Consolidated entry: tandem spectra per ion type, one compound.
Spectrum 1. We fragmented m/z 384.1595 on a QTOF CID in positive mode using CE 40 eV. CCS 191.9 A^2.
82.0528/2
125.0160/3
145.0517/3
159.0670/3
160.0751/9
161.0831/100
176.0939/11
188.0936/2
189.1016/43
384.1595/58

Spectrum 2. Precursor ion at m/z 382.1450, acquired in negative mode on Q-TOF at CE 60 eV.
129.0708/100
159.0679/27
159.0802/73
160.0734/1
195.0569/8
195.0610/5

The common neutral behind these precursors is 383.1522 from 384.1595 as [M+H]+; 383.1523 from 382.1450 as [M-H]-.
Question: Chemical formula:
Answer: C20H22ClN5O
Question: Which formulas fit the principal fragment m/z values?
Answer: from the [M+H]+ precursor, 176.0939 C8H10N5+; 161.0831 C8H9N4+; 160.0751 C10H10NO+; 159.0670 C8H7N4+; 125.0160 C7H6Cl+
Question: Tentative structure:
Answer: Clc1ccc(C2(CNc3ccc4nnc(C5CC5)n4n3)CCOCC2)cc1
Question: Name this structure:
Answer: N-{[4-(4-chlorophenyl)oxan-4-yl]methyl}-3-cyclopropyl-[1,2,4]triazolo[4,3-b]pyridazin-6-amine
